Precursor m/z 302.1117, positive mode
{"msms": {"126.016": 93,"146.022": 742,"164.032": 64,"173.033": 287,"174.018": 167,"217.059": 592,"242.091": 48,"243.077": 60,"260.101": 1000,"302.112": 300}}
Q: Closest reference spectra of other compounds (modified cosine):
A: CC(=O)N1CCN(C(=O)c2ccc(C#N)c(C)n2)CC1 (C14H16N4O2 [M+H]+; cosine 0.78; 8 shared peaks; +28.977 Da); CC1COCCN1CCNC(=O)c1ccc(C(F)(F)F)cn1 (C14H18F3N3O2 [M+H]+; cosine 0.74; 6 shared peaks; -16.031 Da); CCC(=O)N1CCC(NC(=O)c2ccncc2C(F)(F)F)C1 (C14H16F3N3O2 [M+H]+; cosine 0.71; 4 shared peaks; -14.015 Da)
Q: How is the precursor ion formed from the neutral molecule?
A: [M+H]+
Q: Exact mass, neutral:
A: 301.1038
Q: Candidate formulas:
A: C14H18F2NO2P (+0.3 ppm), C13H14F3N3O2 (+2.0 ppm), C9H16N7O3P (-2.7 ppm), C8H17F2N5O3S (+8.0 ppm), C8H12F5N7 (-10.0 ppm); 37 CHNOPSFCl formulas within 10 ppm
Q: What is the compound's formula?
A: C13H14F3N3O2
Q: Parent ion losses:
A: C2H2O (ketene) to 260.101
Q: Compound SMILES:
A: CC(=O)N1CCN(C(=O)c2ccc(C(F)(F)F)cn2)CC1
Q: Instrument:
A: Bruker timsTOF Pro 2
Q: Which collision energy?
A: 20/40/60 eV combined
Q: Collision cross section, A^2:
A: 160.1
